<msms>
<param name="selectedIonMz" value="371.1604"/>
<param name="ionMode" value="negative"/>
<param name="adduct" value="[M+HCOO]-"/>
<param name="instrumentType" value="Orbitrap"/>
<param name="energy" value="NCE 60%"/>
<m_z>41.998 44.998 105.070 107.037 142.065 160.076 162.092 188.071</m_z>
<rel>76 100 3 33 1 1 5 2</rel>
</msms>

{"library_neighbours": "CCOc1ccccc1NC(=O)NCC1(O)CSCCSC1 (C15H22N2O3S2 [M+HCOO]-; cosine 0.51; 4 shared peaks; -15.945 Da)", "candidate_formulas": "C19H22N2O3 (-2.6 ppm), C11H24ClFN6O2 (-3.5 ppm), C13H27ClN2O5 (+4.1 ppm); 19 CHNOPSFCl formulas within 5 ppm", "formula": "C19H22N2O3", "fragments": "162.092 C10H12NO-, 107.037 C6H5NO-, 41.998 CNO-", "smiles": "CCOc1ccc(NC(=O)NCC2(O)Cc3ccccc3C2)cc1"}
